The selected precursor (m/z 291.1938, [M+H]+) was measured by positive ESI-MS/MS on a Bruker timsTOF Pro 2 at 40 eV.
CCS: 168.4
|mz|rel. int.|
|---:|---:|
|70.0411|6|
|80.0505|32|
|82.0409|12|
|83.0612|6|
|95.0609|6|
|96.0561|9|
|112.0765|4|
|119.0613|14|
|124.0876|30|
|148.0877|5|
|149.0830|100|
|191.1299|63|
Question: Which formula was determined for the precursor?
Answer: C14H23N6O+
Question: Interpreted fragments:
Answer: 191.1299 C10H15N4+; 149.0830 C7H9N4+; 124.0876 C6H10N3+; 119.0613 C7H7N2+; 96.0561 C4H6N3+; 95.0609 C5H7N2+; 82.0409 C3H4N3+; 80.0505 C5H6N+
Question: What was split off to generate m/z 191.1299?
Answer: C4H8N2O
Question: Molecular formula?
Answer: C14H22N6O
Question: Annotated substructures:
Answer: methoxy; tertiary amine; pyrrolidine; imidazole
Question: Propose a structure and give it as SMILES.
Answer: CCCn1ncnc1CN1CC(OC)CC1c1ncc[nH]1
